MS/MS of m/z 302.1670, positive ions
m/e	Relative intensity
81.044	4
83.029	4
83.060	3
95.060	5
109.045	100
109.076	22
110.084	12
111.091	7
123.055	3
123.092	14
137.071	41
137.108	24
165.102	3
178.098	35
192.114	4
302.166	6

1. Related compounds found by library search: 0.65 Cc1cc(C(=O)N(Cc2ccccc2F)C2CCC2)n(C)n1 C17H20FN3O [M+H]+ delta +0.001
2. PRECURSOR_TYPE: [M+H]+
3. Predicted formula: C17H20FN3O
4. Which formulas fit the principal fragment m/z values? 192.114 C10H14N3O+; 178.098 C9H12N3O+; 137.071 C7H9N2O+; 111.091 C6H11N2+; 110.084 C6H10N2+; 109.076 C6H9N2+; 109.045 C7H6F+; 95.060 C5H7N2+
5. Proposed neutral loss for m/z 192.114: C7H7F
6. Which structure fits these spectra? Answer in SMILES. CCc1cc(C(=O)N(Cc2cccc(F)c2)C2CC2)n(C)n1
7. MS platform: Bruker timsTOF Pro 2
8. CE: 40 eV
9. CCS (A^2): 173.3
